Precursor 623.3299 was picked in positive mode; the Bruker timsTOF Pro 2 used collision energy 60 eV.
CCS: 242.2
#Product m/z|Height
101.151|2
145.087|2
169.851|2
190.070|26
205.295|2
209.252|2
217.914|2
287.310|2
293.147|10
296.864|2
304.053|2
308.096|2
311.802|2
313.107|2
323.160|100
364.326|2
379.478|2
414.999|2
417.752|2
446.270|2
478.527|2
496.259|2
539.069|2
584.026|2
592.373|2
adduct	[2M+Na]+
formula	C15H20N6O
fragments	323.160 C15H20N6NaO+, 190.070 C6H9N5NaO+
smiles	CC1c2ccccc2CN1C(=O)NCc1nnc(N(C)C)[nH]1
